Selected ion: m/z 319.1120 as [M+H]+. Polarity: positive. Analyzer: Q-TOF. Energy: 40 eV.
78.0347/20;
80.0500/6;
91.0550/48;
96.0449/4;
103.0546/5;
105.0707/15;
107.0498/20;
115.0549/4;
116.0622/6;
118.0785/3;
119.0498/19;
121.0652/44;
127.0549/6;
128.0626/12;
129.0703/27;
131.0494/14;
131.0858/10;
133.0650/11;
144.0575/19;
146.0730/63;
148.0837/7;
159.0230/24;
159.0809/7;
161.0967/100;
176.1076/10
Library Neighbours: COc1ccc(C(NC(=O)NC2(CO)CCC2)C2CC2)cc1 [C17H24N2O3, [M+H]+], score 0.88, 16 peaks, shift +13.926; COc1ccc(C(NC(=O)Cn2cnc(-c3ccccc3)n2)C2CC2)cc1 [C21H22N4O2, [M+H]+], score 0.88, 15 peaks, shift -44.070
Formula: C16H18N2O3S
Fragments: 161.0967 C11H13O+; 146.0730 C10H10O+; 129.0703 C10H9+; 121.0652 C8H9O+; 91.0550 C7H7+
Smiles: COc1ccc(C(NS(=O)(=O)c2cccnc2)C2CC2)cc1
